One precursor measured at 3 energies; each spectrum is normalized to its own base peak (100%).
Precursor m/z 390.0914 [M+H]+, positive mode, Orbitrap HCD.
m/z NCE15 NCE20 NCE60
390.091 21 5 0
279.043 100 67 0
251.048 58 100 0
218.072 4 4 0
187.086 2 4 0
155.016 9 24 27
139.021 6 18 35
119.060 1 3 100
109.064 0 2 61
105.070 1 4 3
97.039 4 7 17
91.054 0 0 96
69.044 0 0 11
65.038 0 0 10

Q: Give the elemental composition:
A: C18H16FN3O4S
Q: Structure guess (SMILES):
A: Cc1ccc(S(=O)(=O)n2ccn(CC(=O)Nc3cccc(F)c3)c2=O)cc1
